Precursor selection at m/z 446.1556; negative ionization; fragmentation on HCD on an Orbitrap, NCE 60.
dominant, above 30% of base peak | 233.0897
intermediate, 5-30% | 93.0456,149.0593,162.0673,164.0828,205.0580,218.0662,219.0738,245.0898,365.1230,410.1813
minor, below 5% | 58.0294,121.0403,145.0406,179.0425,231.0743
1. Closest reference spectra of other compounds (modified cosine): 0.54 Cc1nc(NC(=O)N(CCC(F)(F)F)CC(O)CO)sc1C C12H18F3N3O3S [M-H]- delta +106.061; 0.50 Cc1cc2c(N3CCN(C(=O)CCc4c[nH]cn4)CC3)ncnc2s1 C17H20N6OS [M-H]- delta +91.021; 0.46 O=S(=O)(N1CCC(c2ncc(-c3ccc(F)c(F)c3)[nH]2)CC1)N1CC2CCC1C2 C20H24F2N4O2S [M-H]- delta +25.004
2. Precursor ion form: [M+Cl]-
3. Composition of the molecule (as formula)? C22H23F2N5O
4. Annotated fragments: 245.0898 C14H11F2N2-; 233.0897 C13H11F2N2-; 219.0738 C12H9F2N2-; 218.0662 C12H8F2N2-; 164.0828 C8H10N3O-
5. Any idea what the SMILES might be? CN(C)C(=O)c1cccnc1N1CCC(c2ncc(-c3ccc(F)c(F)c3)[nH]2)CC1
